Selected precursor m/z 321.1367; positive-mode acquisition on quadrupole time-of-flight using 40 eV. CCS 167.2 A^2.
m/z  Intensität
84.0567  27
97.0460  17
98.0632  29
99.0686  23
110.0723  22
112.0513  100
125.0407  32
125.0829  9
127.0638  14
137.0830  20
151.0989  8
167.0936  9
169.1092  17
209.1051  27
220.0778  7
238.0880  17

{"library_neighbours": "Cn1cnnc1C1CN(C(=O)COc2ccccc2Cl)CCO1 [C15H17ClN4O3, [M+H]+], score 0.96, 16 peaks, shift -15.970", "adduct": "[M+H]+", "candidate_formulas": "C15H17FN4O3 (+3.0 ppm), C7H22ClFN8OS (-4.9 ppm), C12H21ClF4N2O (+4.9 ppm), C12H23F3O4S (+7.8 ppm), C9H22ClFN4O5 (+9.8 ppm); 50 CHNOPSFCl formulas within 10 ppm", "formula": "C15H17FN4O3", "fragments": "238.0880 C12H13FNO3+, 220.0778 C12H11FNO2+, 125.0407 C7H6FO+, 97.0460 C6H6F+, 84.0567 C3H6N3+", "smiles": "Cn1cnnc1C1CN(C(=O)COc2ccccc2F)CCO1"}
